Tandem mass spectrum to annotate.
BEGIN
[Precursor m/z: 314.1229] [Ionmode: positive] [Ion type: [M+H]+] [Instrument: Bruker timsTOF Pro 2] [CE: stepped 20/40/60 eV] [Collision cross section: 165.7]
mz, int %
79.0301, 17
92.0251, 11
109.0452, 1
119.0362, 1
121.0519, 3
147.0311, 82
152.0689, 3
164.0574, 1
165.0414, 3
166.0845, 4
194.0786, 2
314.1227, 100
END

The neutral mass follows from [M+H]+ as 314.1229 - 1.0073 = 313.1156 Da.
Formula: C13H14F3N5O, +1.8 ppm, RDBE 8 (one of 37 candidates at 10 ppm).
Subformula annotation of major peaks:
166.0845 C7H11F3N+, loss of C6H4N4O
147.0311 C6H3N4O+, loss of C7H12F3N
These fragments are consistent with 1-{[1,2,4]triazolo[1,5-a]pyrimidine-2-carbonyl}-2-(trifluoromethyl)azepane, C13H14F3N5O (n1cccn2nc(C(=O)N3CCCCCC3C(F)(F)F)nc12).
